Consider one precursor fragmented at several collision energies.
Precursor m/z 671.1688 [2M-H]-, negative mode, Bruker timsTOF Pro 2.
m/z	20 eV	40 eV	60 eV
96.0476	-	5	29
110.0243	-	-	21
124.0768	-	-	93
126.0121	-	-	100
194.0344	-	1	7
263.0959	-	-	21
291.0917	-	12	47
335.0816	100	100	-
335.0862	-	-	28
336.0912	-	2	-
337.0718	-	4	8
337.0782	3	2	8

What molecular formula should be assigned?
C16H17ClN2O4
Structure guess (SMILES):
O=C(O)C1CC1C(=O)NC1CCCN(c2ccccc2Cl)C1=O
